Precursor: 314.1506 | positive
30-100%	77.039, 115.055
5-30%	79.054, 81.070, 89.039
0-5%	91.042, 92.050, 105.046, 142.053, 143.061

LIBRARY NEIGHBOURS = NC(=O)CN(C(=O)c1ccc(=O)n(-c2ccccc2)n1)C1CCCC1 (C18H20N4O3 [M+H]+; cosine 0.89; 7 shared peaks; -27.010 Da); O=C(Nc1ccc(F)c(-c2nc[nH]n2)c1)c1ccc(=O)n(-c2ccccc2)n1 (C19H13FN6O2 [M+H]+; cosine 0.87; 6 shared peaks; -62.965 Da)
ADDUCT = [M+H]+
CANDIDATE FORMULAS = C17H19N3O3 (+2.2 ppm), C14H23ClF3NO (+4.1 ppm), C13H25ClFNO4 (-7.3 ppm), C10H24N3O6P (+9.7 ppm); 35 CHNOPSFCl formulas within 10 ppm
FORMULA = C17H19N3O3
FRAGMENTS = 81.070 C6H9+, 79.054 C6H7+, 77.039 C6H5+
DIAGNOSTIC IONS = 77.039 = phenyl
SMILES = CC1CCC(O)CN1C(=O)c1ccc(=O)n(-c2ccccc2)n1
INSTRUMENT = Bruker timsTOF Pro 2
COLLISION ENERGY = 60 eV
CCS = 176.2
